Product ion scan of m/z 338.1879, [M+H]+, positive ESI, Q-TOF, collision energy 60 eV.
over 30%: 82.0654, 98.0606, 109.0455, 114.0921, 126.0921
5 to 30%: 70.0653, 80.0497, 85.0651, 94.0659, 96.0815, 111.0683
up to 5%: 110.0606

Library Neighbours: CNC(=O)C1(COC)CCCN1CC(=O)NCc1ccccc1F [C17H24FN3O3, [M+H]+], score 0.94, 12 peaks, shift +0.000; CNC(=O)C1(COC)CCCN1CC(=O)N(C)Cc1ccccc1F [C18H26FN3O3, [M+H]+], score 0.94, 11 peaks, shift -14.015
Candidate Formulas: C17H24FN3O3 (+1.3 ppm), C15H21F2N7 (-6.0 ppm), C17H27ClF3N (+6.6 ppm), C15H24ClN7 (+7.3 ppm), C15H23F4N3O (+8.6 ppm); 28 CHNOPSFCl formulas within 10 ppm
Formula: C17H24FN3O3
Smiles: COCC1(C(N)=O)CCCN1CC(=O)N(C)Cc1ccccc1F
